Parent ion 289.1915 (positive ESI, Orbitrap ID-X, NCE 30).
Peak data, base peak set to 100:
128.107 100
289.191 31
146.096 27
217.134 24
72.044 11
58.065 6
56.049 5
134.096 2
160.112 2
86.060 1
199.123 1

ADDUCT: [M+H]+
PRECURSOR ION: C17H25N2O2+
FORMULA: C17H24N2O2
RDBE: 7
GROUPS: amide, tertiary amine, benzene ring, morpholine
SMILES: CC1(C)COCCN1CC(=O)Nc1ccc2c(c1)CCC2
